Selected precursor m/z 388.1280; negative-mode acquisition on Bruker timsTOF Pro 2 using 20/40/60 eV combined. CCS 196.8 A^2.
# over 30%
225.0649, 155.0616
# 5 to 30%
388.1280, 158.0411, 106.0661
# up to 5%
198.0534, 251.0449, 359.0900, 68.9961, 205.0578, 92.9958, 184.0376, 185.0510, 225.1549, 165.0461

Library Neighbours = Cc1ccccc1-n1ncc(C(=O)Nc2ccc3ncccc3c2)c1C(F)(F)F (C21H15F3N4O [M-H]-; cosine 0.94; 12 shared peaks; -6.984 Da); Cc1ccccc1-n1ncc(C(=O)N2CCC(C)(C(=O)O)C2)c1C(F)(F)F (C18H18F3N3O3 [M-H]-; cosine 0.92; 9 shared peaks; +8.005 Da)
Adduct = [M-H]-
Formula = C20H18F3N3O2
Precursor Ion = C20H17F3N3O2-
Fragments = 359.0900 C18H12F3N3O2-; 251.0449 C12H6F3N2O-; 225.0649 C11H8F3N2-; 155.0616 C10H7N2-; 106.0661 C7H8N-
Rdbe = 12
Groups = amide; benzene ring; pyrazole; trifluoromethyl
Name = N-(4-ethoxyphenyl)-1-(2-methylphenyl)-5-(trifluoromethyl)-1H-pyrazole-4-carboxamide
Smiles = CCOc1ccc(NC(=O)c2cnn(-c3ccccc3C)c2C(F)(F)F)cc1
